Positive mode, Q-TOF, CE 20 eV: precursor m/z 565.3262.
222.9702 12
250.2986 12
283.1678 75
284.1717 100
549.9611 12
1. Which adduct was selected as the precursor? [2M+H]+
2. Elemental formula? C15H18N6
3. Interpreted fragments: 283.1678 C15H19N6+
